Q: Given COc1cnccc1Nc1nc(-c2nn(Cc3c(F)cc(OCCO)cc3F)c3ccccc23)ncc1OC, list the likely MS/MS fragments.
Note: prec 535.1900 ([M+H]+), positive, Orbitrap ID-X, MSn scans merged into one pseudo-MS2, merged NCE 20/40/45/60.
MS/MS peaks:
INTENSE (over 30%): 143.030 75.023. MODERATE (5 to 30%): 123.035 115.035 113.040 95.029. FAINT (up to 5%): 187.057 114.028.
